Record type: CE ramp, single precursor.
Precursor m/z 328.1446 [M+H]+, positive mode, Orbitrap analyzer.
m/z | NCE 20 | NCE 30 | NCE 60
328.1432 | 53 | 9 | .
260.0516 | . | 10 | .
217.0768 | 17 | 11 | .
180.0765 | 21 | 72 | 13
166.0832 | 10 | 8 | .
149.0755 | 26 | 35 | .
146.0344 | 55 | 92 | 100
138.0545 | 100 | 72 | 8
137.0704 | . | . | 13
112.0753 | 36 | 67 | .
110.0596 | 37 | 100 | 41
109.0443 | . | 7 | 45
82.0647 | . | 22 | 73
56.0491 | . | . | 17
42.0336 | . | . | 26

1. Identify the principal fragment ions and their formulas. 217.0768 C12H10FN2O+; 180.0765 C8H10N3O2+; 149.0755 C10H10F+; 146.0344 C7H4N3O+; 112.0753 C6H10NO+; 110.0596 C6H8NO+; 109.0443 C7H6F+; 82.0647 C5H8N+
2. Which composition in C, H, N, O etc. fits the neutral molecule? C18H18FN3O2
3. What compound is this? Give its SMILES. c1(F)ccc(C)c(C2(c3noc(-c4oc(CC)nc4C)n3)CC2)c1
